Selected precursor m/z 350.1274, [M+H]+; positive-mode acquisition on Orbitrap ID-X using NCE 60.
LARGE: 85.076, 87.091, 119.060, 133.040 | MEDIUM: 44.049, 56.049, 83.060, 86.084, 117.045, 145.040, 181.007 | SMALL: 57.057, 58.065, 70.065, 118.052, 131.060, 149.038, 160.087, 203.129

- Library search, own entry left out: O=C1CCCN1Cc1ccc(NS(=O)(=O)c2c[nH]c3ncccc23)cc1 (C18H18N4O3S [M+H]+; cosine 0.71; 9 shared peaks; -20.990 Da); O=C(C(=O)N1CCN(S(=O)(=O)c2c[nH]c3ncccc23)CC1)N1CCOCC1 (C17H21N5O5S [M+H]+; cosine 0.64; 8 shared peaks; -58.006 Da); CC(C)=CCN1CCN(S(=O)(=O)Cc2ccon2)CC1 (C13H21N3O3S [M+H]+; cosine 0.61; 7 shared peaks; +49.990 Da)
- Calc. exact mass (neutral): 349.1209
- Possible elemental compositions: C10H20ClN9OS (+0.3 ppm), C12H23ClF3N3OS (-0.3 ppm), C13H21FN3O5P (-0.5 ppm), C15H19N5O3S (-2.1 ppm); 40 CHNOPSFCl formulas within 5 ppm
- What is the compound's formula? C15H19N5O3S
- MS2 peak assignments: 119.060 C7H7N2+; 87.091 C4H11N2+; 85.076 C4H9N2+
- Deduced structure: C=CCNC(=O)N1CCN(S(=O)(=O)c2c[nH]c3ncccc23)CC1
